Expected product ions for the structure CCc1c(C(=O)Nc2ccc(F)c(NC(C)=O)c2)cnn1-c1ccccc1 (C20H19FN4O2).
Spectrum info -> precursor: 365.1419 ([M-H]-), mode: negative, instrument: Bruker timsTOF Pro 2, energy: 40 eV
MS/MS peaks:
78.0346:16[C5H4N-] 92.0508:59[C6H6N-] 116.0514:8 125.0520:12[C6H6FN2-] 147.0559:5[C8H7N2O-] 167.0623:18[C8H8FN2O-] 171.0925:100[C11H11N2-] 173.0361:58[C9H5N2O2-]
Ion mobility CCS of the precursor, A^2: 194.4
